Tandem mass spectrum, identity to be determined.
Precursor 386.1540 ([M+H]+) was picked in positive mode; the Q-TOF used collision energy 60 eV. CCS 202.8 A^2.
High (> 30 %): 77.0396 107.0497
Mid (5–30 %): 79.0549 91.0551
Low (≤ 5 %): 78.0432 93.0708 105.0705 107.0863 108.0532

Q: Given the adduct [M+H]+, what is the neutral mass? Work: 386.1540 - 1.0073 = 385.1467 Da.
Elemental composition C20H23N3O3S (+1.8 ppm, RDBE 11), picked from 104 formulas within 10 ppm.
With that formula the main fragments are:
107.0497 C7H7O+, loss of C13H17N3O2S
105.0705 C8H9+, loss of C12H15N3O3S
93.0708 C7H9+, loss of C13H15N3O3S
91.0551 C7H7+, loss of C13H17N3O3S; benzyl/tropylium
79.0549 C6H7+, loss of C14H17N3O3S
77.0396 C6H5+, loss of C14H19N3O3S; phenyl
Interpreted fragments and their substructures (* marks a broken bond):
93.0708 *Cc1cccc(*)c1
91.0551 *Cc1cccc(*)c1
79.0549 *c1cccc(*)c1
77.0396 *c1cccc(*)c1
Final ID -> CC(C)COc1cccc(CNc2ncnc3ccc(S(C)(=O)=O)cc23)c1 | C20H23N3O3S
